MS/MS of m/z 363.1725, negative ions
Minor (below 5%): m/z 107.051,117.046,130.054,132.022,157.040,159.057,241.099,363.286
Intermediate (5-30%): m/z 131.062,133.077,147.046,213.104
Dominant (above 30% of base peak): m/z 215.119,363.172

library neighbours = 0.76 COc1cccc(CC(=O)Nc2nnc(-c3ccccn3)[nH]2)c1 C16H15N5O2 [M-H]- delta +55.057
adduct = [M-H]-
neutral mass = 364.1787
formula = C22H24N2O3
fragments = 215.119 C13H15N2O-, 213.104 C13H13N2O-, 147.046 C9H7O2-
smiles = COc1cccc(CC(=O)N2CCc3ccc(NC(=O)C4(C)CC4)cc32)c1
name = N-{1-[2-(3-methoxyphenyl)acetyl]-2,3-dihydro-1H-indol-6-yl}-1-methylcyclopropane-1-carboxamide
instrument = Bruker timsTOF Pro 2
collision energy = stepped 20/40/60 eV
ccs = 187.4
